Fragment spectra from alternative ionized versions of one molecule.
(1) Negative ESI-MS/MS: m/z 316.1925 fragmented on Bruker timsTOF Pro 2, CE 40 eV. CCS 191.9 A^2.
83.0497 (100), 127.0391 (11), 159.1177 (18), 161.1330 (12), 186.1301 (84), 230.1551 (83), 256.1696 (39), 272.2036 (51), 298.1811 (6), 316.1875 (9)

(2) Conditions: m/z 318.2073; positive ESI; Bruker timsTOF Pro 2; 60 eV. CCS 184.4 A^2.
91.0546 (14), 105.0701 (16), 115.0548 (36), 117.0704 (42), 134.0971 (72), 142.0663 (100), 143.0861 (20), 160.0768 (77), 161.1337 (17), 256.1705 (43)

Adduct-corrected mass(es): 317.1998 from 316.1925 as [M-H]-; 317.2000 from 318.2073 as [M+H]+.
1. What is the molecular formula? C19H27NO3
2. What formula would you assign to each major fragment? from the [M-H]- precursor, 272.2036 C18H26NO-, 256.1696 C17H22NO-, 230.1551 C15H20NO-, 186.1301 C13H16N-, 83.0497 C5H7O-
3. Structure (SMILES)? CC(CC(=O)O)CC(=O)N1CCc2ccc(C(C)(C)C)cc2C1
